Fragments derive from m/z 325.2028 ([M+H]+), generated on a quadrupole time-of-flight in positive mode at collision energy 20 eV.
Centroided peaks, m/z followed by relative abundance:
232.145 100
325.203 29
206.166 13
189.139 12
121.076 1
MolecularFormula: C19H24N4O
SMILES: CC1CN(Cc2ccccn2)CCC1NC(=O)Nc1ccccc1
